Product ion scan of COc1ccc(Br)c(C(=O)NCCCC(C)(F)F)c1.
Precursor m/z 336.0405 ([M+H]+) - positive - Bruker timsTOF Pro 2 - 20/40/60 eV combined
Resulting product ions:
	(212.955 1000) C8H6BrO2+
	(316.034 268) C13H16BrFNO2+
	(84.081 212) C5H10N+
	(184.960 185)
	(169.937 153)
	(336.040 98) C13H17BrF2NO2+
	(154.950 93) C6H4Br+
	(78.047 61) C6H6+
	(171.952 25)
	(87.061 23) C5H8F+
CCS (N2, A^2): 160.1
